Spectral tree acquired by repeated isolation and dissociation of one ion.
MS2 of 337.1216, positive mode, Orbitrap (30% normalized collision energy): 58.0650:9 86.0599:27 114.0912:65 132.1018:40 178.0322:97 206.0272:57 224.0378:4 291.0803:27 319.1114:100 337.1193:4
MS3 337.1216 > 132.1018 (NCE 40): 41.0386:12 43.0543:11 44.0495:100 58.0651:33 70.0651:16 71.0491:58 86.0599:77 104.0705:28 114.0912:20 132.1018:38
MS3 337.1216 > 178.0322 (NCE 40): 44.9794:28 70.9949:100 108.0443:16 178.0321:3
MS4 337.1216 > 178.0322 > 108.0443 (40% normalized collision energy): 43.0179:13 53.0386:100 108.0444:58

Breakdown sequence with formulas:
C16H21N2O4S+ -(C10H7NO2S)-> C6H14NO2+
C16H21N2O4S+ -(C7H13NO3)-> C9H8NOS+ -(C3H2S)-> C6H6NO+
1. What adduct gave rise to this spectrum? [M+H]+
2. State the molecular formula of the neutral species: C16H20N2O4S
3. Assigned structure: Cc1ccc(-c2nc(CC(=O)N3CCOCC3CCO)cs2)o1
